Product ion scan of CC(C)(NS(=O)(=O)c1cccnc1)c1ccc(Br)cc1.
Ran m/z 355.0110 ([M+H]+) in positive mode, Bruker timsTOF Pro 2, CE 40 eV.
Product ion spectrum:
mz=159.023 int=1000, mz=96.045 int=74, mz=79.042 int=71.
